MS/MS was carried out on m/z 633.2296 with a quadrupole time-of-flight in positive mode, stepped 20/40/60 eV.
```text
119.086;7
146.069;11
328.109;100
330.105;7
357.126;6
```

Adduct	[2M+Na]+
Formula	C15H19N3O2S
Fragments	328.109 C15H19N3NaO2S+; 146.069 C6H9N3Na+; 119.086 C9H11+
Smiles	Cc1ccc(CS(=O)(=O)Cc2nc(C3CC3)n[nH]2)cc1C
